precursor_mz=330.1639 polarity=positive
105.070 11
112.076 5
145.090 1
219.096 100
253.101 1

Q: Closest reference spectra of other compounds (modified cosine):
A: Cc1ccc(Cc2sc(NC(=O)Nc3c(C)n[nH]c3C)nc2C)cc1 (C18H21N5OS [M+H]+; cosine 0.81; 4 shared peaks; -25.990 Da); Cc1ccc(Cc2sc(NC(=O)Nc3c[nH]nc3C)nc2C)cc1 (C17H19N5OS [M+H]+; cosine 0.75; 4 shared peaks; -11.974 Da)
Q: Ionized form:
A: [M+H]+
Q: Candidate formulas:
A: C13H26F2NO4P (-0.4 ppm), C18H23N3OS (+1.3 ppm), C15H21F6N (-3.6 ppm), C13H23F4N3S (+5.3 ppm); 40 CHNOPSFCl formulas within 10 ppm
Q: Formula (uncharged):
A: C18H23N3OS
Q: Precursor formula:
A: C18H24N3OS+
Q: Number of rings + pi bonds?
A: 9
Q: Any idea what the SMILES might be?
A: Cc1ccc(Cc2sc(NC(=O)C3CCC(N)C3)nc2C)cc1
Q: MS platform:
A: Bruker timsTOF Pro 2
Q: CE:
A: 40 eV
Q: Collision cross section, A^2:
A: 185.4
